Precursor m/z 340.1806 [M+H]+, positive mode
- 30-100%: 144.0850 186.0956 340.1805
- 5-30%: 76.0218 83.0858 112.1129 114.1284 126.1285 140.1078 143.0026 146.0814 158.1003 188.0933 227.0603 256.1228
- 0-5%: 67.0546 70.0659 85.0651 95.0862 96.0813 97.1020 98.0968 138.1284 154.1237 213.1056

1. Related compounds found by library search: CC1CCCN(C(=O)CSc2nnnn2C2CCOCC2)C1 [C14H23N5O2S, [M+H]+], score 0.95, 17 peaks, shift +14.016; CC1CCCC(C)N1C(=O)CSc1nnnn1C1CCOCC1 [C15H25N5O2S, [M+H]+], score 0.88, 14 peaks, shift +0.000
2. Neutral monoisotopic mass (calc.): 339.1729
3. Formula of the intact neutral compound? C15H25N5O2S
4. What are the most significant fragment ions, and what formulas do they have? 186.0956 C9H16NOS+, 144.0850 C7H14NS+, 112.1129 C7H14N+
5. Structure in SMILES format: CC1CC(C)CN(C(=O)CSc2nnnn2C2CCOCC2)C1
6. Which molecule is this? 1-(3,5-dimethylpiperidin-1-yl)-2-{[1-(oxan-4-yl)-1H-1,2,3,4-tetrazol-5-yl]sulfanyl}ethan-1-one
7. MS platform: Bruker timsTOF Pro 2
8. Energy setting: stepped 20/40/60 eV
9. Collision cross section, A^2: 184.2
